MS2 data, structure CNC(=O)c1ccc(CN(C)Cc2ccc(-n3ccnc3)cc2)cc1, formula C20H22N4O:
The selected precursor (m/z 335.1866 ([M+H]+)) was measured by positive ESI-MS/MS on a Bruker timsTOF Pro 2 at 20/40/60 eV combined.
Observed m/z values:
335.187	999
157.076	800
158.084	416
304.145	228
186.103	203
172.087	198
130.065	188
Ion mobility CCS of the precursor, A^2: 177.0
